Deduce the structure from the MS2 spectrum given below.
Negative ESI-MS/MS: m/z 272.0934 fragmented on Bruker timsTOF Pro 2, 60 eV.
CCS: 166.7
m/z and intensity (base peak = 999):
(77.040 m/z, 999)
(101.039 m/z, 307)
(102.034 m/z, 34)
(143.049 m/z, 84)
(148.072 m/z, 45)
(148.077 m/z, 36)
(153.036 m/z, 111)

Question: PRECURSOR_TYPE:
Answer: [M-H]-
Question: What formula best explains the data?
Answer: C15H15NO4
Question: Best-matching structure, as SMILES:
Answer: CCN(Cc1ccoc1)C(=O)c1cccc(C(=O)O)c1
Question: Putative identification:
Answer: 3-{ethyl[(furan-3-yl)methyl]carbamoyl}benzoic acid
